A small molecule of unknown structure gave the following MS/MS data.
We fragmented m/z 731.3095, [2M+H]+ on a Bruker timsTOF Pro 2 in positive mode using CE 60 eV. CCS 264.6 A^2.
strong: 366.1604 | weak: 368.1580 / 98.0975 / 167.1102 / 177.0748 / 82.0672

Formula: C16H23N5O3S. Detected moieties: secondary amine; sulfonamide; benzene ring; piperidine. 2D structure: Cn1ncnc1COc1ccc(S(=O)(=O)NCC2CCCNC2)cc1.
